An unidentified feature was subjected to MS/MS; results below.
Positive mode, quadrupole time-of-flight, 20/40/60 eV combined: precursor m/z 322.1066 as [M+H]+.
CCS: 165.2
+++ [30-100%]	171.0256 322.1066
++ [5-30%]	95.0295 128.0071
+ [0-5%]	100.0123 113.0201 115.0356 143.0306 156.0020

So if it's [M+H]+, the molecule itself is 322.1066 - 1.0073 = 321.0993 Da.
Of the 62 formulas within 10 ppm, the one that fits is C14H15F4NO3 (+1.6 ppm, RDBE 6).
Can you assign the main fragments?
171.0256 C8H5F2O2+, loss of C6H11F2NO
156.0020 C7H2F2O2+, loss of C7H14F2NO
128.0071 C6H2F2O+, loss of C8H14F2NO2
115.0356 C6H5F2+, loss of C8H11F2NO3
95.0295 C6H4F+, loss of C8H12F3NO3
Output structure COc1cc(F)c(C(=O)N2CCC(O)(C(F)F)CC2)c(F)c1, formula C14H15F4NO3.
